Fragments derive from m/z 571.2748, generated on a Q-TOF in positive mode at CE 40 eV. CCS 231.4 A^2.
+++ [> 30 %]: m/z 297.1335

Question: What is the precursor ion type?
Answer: [2M+Na]+
Question: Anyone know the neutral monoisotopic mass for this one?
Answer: 274.1430
Question: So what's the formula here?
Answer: C14H18N4O2
